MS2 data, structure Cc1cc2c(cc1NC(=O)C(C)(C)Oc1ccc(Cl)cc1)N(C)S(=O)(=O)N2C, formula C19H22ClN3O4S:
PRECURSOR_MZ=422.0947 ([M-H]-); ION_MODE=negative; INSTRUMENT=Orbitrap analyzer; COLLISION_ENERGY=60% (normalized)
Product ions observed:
+++, > 30 % | 126.995 [C6H4ClO-]
++, 5–30 % | 96.960 [HO4S-],214.098,230.130 [C13H16N3O-],256.065,272.096
+, ≤ 5 % | 163.087 [C9H11N2O-]
